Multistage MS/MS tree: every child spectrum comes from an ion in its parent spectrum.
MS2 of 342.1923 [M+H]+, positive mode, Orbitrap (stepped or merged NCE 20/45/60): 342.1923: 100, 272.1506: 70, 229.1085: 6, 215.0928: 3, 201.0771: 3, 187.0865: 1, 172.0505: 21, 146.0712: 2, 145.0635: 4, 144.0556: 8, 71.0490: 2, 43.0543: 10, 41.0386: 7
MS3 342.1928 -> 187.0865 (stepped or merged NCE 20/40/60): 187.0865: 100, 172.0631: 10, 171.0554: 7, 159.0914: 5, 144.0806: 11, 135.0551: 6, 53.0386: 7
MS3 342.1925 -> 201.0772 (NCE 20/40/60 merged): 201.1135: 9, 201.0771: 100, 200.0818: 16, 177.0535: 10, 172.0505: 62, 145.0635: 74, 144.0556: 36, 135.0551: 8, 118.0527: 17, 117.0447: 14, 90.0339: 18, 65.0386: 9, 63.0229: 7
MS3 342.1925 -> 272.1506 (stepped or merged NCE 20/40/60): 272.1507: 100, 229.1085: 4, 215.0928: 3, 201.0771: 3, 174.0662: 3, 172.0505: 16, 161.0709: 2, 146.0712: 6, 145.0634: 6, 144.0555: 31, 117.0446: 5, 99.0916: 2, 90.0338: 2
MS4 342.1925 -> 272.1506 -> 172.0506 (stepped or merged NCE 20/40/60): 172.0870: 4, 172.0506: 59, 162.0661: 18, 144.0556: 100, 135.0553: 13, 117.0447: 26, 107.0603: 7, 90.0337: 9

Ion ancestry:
C18H24N5O2+ -(C7H13N3O)-> C11H11N2O+
C18H24N5O2+ -(C8H15NO)-> C10H9N4O+
C18H24N5O2+ -(C4H6O)-> C14H18N5O+ -(C5H12N2)-> C9H6N3O+
formula	C18H23N5O2
smiles	CC(C)C(=O)N1CCCN(C(=O)c2ccnc(-n3ccnc3)c2)CC1
